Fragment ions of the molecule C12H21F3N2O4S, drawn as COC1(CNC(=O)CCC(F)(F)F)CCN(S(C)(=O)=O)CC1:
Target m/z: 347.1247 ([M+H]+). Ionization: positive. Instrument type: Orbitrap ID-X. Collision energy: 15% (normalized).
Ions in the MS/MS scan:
{174.0584, 33} C7H12NO2S+; {191.0848, 11} C7H15N2O2S+; {208.0945, 20} C9H13F3NO+; {315.0986, 100} C11H18F3N2O3S+
